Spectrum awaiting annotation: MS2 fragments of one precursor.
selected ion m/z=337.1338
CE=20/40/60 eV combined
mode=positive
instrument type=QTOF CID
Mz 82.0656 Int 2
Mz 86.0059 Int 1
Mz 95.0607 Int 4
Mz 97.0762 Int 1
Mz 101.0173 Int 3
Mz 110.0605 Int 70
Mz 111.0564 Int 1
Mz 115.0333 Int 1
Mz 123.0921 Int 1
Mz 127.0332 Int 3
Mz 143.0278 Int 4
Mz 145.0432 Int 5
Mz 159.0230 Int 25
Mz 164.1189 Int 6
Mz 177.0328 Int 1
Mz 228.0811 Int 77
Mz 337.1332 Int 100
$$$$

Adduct [M+H]+ -> M = 337.1338 - 1.0073 = 336.1265 Da
Candidates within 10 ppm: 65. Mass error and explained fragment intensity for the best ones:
C12H21FN4O4S -0.7 ppm, 100%
C13H25N2O4PS -2.2 ppm, 100%
C15H20N4O3S +2.7 ppm, 100%
Candidate C15H20N4O3S preferred (+2.7 ppm, RDBE 8); candidates such as C12H21FN4O4S achieve the same coverage only with more heteroatom kinds.
Annotated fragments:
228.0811 C9H14N3O2S+, loss of C6H7NO
143.0278 C5H7N2OS+, loss of C10H14N2O2
110.0605 C6H8NO+, loss of C9H13N3O2S
95.0607 C5H7N2+, loss of C10H14N2O3S
Fragment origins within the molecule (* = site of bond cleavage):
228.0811 *C1CCN(S(=O)(=O)c2cn(C)c(C)n2)C1
110.0605 *Oc1cccnc1C
95.0607 *c1cn(C)c(C)n1
Hence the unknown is c1ccnc(C)c1OC1CCN(S(=O)(=O)c2cn(C)c(C)n2)C1, corresponding to C15H20N4O3S.
